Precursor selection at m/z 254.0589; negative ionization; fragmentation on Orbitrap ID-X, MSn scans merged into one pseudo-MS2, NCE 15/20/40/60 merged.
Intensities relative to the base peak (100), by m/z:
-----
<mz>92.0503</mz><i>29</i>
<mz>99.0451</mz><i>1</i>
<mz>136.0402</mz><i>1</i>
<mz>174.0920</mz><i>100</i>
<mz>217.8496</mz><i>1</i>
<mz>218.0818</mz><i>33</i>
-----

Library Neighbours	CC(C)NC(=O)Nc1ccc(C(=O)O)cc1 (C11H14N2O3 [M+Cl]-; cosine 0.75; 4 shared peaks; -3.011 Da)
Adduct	[M+Cl]-
Neutral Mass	219.0895
Candidate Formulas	C12H13NO3 (-0.2 ppm), C10H15F2NS (+0.8 ppm), C7H14ClN5O (+3.7 ppm), C6H14N5O2P (+4.5 ppm)
Formula	C12H13NO3
Fragments	218.0818 C12H12NO3-, 174.0920 C11H12NO-, 92.0503 C6H6N-
Neutral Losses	ClH (hydrogen chloride) to 218.0818
Smiles	OC(=O)c1ccc(NC(=O)C2CC2C)cc1
